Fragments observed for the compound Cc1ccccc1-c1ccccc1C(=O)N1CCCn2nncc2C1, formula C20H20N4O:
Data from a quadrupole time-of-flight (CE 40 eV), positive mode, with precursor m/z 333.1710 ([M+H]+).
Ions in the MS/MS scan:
152.0630=127 / 165.0707=123 / 166.0780=62 / 167.0862=529 / 195.0814=999
Ion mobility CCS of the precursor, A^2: 174.4
